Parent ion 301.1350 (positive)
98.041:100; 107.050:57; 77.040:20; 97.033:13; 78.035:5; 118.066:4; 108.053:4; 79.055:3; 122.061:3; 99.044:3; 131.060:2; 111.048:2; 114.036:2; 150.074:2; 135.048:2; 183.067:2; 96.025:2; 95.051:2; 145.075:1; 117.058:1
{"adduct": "[M+H]+", "formula": "C17H17FN2O2", "fragments": "98.041 C5H5FN+; 97.033 C5H4FN+", "smiles": "O=C(c1ccncc1F)N(Cc1ccc(O)cc1)CC1CC1", "name": "N-(cyclopropylmethyl)-3-fluoro-N-[(4-hydroxyphenyl)methyl]pyridine-4-carboxamide", "instrument": "Bruker timsTOF Pro 2", "collision_energy": "60 eV", "ccs": "170.9"}
